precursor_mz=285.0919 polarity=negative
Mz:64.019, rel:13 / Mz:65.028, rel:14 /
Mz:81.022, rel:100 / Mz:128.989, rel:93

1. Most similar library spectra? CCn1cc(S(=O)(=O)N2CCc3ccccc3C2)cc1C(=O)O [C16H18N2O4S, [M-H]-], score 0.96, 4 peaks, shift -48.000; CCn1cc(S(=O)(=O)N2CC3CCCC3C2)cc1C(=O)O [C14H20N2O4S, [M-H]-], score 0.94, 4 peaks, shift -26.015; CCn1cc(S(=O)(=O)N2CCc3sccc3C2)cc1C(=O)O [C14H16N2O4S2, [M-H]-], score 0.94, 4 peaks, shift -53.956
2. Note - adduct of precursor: [M-H]-
3. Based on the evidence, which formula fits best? C12H18N2O4S
4. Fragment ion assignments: 128.989 C4H3NO2S-; 81.022 C4H3NO-; 65.028 C4H3N-; 64.019 C4H2N-
5. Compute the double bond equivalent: 5
6. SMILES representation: CCn1cc(S(=O)(=O)N(C)CC2CC2)cc1C(=O)O
7. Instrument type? Bruker timsTOF Pro 2
8. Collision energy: 60 eV
9. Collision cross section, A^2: 169.9
